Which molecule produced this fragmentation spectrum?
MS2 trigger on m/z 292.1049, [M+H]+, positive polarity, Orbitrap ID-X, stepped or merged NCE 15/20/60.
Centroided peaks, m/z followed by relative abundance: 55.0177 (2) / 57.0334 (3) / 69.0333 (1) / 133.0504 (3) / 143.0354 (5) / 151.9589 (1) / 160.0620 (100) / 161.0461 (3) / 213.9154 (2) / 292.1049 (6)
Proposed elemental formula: C12H13N5O4
Total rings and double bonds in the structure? 9
NPClassifier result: Carbohydrates; Nucleosides
Notes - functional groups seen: alcohol, aniline nitrogen, nitrile, pyrimidine
Top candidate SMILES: N#Cc1cn(C2OC(CO)C(O)C2O)c2ncnc(N)c12
Identify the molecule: Toyocamycin
Source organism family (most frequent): Streptomycetaceae
